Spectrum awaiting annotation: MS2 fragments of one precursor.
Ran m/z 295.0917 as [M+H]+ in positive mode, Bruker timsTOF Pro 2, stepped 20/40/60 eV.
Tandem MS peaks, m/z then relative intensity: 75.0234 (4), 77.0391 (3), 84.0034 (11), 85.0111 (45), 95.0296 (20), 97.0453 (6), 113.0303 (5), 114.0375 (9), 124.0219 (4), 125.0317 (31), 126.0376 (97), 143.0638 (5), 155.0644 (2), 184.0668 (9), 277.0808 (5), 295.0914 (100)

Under [M+H]+, neutral M equals 295.0917 - 1.0073 = 294.0844 Da.
Taking C14H15FN2O2S from the 47 candidates at 10 ppm (+2.0 ppm error, RDBE 8).
Explained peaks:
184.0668 C8H12N2OS+, loss of C6H4FO
126.0376 C6H8NS+, loss of C8H8FNO2
114.0375 C5H8NS+, loss of C9H8FNO2
97.0453 C6H6F+, loss of C8H10N2O2S
95.0296 C6H4F+, loss of C8H12N2O2S
In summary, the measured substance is Cc1nc(CCNC(=O)COc2ccc(F)cc2)cs1, of composition C14H15FN2O2S.
